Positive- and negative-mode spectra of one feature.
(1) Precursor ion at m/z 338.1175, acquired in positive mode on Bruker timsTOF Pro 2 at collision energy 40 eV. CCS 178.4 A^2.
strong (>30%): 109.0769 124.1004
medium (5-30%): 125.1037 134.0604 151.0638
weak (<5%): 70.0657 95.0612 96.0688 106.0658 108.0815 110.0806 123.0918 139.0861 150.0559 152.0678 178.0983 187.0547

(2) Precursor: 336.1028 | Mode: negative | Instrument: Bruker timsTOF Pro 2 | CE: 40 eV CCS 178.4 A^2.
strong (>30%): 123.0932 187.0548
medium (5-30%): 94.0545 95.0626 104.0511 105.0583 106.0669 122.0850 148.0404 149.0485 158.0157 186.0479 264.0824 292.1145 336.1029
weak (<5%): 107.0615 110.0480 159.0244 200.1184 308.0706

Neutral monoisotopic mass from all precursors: 337.1102 from 338.1175 as [M+H]+; 337.1101 from 336.1028 as [M-H]-.
Q: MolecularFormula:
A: C15H19N3O4S
Q: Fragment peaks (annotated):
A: from the [M-H]- precursor, 292.1145 C14H18N3O2S-, 187.0548 C7H11N2O2S-, 158.0157 C5H6N2O2S-, 149.0485 C8H7NO2-, 123.0932 C7H11N2-
Q: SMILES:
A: N(c1ccc(C(=O)O)cc1C)S(=O)(=O)c1c(C)nn(CC)c1C
